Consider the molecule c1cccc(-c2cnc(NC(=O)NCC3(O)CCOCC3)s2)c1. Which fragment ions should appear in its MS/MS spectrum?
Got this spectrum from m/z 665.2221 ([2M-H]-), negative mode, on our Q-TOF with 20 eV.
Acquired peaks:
332.1076,100 (C16H18N3O3S-); 175.0334,10 (C9H7N2S-); 156.0662,3 (C7H10NO3-)
Ion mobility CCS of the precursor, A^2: 256.6
